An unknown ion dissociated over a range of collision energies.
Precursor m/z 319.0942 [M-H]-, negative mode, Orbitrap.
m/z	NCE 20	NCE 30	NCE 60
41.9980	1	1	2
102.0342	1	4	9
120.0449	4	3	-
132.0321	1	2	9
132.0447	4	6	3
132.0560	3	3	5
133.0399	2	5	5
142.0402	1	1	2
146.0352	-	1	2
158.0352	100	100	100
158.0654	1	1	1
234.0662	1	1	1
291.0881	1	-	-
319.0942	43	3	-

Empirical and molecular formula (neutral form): C16H12N6O2. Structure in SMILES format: c1ccc2nnn(CC(=O)Nc3nc4ccccc4[nH]3)c(=O)c2c1.
